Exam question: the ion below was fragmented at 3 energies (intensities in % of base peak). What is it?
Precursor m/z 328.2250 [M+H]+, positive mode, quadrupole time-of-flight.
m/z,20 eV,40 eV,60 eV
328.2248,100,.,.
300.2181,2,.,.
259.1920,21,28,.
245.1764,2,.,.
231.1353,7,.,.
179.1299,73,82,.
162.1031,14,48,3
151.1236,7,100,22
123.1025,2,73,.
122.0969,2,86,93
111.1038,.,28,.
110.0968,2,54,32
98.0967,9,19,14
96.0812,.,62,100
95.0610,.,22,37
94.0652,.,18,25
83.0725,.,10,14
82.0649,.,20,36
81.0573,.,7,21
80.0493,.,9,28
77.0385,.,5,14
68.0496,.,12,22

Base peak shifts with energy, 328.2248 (C17H26N7+) first, then 96.0812 (C6H10N+) at the top of the ramp.
fragments: 259.1920 C15H23N4+; 179.1299 C9H15N4+; 162.1031 C9H12N3+; 111.1038 C7H13N+; 110.0968 C7H12N+; 98.0967 C6H12N+; 96.0812 C6H10N+; 95.0610 C5H7N2+
formula: C17H25N7
smiles: c1cn(CC2CCCCN2Cc2nnc(C3CC3)n2C2CC2)nn1
